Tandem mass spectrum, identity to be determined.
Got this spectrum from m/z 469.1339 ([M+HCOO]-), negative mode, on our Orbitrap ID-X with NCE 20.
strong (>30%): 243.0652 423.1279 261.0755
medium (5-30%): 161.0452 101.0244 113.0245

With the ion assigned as [M+HCOO]-, the free molecule has mass 469.1339 - 44.9982 = 424.1357.
Mass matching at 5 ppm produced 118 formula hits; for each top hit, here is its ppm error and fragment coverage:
C17H16N10O4 +0.2 ppm, 100%
C21H25FO6S +0.3 ppm, 100%
C19H19F3N4O4 -0.3 ppm, 100%
C20H24O10 -2.9 ppm, 100%
Fragment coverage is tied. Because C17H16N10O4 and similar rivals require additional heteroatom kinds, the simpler C20H24O10 is chosen (-2.9 ppm; RDBE 9).
The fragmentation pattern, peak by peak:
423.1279 C20H23O10-, loss of formic acid from the adduct (CH2O2)
261.0755 C14H13O5-, loss of C7H12O7
243.0652 C14H11O4-, loss of C7H14O8
161.0452 C6H9O5-, loss of C15H16O7
113.0245 C5H5O3-, loss of C16H20O9; hexuronic-acid or hexose ring fragment
101.0244 C4H5O3-, loss of C17H20O9
Substructures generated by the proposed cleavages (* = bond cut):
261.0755 *OC1c2cc3ccc(=O)oc3cc2OC1C(C)(C)O
243.0652 *C1c2cc3ccc(=O)oc3cc2OC1C(C)(C)O
161.0452 *C1OC(CO)C(O)C(O)C1O
101.0244 *C(O)C(O)C(*)CO
Output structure CC(C)(O)C1Oc2cc3oc(=O)ccc3cc2C1OC1OC(CO)C(O)C(O)C1O, formula C20H24O10.
